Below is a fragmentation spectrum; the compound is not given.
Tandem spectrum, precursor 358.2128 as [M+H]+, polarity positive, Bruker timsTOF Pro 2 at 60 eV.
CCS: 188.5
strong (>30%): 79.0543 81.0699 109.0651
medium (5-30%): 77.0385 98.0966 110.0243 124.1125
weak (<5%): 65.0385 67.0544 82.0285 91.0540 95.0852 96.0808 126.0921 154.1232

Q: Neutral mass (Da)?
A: 357.2052
Q: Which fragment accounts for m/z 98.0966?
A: C6H12N+
Q: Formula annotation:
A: C20H27N3O3
Q: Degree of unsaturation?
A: 9
Q: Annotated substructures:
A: amide, piperidine
Q: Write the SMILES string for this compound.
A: O=C(NC1CN(C(=O)Cc2ccon2)CC2(CCC2)C1)C1C2CCCC21
Q: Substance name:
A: N-{6-[2-(1,2-oxazol-3-yl)acetyl]-6-azaspiro[3.5]nonan-8-yl}bicyclo[3.1.0]hexane-6-carboxamide
